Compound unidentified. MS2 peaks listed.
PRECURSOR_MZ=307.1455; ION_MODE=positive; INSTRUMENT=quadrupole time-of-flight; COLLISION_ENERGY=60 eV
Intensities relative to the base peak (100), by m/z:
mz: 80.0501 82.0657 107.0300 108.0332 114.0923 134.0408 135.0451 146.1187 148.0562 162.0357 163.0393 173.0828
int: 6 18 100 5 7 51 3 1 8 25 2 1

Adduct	[M+H]+
Formula	C16H19FN2O3
Smiles	COCC1CC(OC)CN1C(=O)c1cc2c(F)cccc2[nH]1
